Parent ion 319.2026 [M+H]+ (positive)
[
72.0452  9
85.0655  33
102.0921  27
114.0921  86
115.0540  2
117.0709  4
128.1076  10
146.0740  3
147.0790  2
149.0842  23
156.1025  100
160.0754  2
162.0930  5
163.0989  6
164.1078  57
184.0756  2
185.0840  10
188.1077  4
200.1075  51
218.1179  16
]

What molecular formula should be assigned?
C18H26N2O3
Assigned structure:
COc1ccc2c(c1NC(=O)CCNC(=O)C(C)(C)C)CCC2
Which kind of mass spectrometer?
Bruker timsTOF Pro 2
CE:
40 eV
CCS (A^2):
181.7
